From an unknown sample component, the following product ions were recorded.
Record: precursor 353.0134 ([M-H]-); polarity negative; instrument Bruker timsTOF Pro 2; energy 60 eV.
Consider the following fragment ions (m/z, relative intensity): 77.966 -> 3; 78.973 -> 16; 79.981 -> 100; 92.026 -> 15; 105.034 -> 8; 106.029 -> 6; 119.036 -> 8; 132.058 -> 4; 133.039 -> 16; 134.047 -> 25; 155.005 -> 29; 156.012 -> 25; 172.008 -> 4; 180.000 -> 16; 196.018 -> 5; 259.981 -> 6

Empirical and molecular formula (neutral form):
C11H10N6O4S2
Deduced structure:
NS(=O)(=O)c1cccc(S(=O)(=O)Nc2nc3ncccn3n2)c1
